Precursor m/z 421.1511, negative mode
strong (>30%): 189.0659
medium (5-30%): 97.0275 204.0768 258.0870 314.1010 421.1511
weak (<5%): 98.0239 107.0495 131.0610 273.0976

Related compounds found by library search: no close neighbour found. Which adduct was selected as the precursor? [M-H]-. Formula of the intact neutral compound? C22H22N4O5. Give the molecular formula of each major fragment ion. 273.0976 C13H13N4O3-, 258.0870 C13H12N3O3-, 204.0768 C10H10N3O2-, 107.0495 C7H7O-, 97.0275 C3H3N3O-. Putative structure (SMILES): COc1ccc(N2CC(c3nnc(NC(=O)COc4ccc(C)cc4)o3)CC2=O)cc1. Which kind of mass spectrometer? Orbitrap ID-X. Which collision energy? NCE 30%.
